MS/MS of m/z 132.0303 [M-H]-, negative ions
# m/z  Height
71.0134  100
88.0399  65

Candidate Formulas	C4H7NO4 (+0.5 ppm)
Formula	C4H7NO4
Smiles	NC(CC(=O)O)C(=O)O
Reported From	Caenorhabditis elegans, Homo sapiens, Escherichia coli, Chondria armata and others
Instrument	Orbitrap ID-X
Collision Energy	60% (normalized)
